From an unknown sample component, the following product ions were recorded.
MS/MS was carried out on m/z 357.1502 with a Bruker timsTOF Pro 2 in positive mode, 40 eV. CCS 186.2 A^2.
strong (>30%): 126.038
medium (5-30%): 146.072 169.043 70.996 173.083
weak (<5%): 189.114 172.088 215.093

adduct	[M+H]+
formula	C17H20N6OS
smiles	CCc1nc(CNC(=O)N2CCN(c3ncccc3C#N)CC2)cs1
